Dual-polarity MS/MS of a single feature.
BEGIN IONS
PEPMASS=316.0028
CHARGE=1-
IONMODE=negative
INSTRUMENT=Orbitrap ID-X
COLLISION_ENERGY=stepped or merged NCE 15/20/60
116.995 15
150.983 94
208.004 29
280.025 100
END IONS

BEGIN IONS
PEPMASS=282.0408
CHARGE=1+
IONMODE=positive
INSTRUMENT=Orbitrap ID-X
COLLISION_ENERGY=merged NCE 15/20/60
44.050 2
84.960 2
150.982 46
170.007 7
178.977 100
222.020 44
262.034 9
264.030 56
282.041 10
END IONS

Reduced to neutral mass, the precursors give 281.0334 from 316.0028 as [M+Cl]-, 281.0335 from 282.0408 as [M+H]+.
Determine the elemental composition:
C10H10F3NO3S
Major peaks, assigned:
from the [M+Cl]- precursor, 280.025 C10H9F3NO3S-; 150.983 C5H2F3S-
Output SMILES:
CN(CCC(=O)O)C(=O)c1ccsc1C(F)(F)F
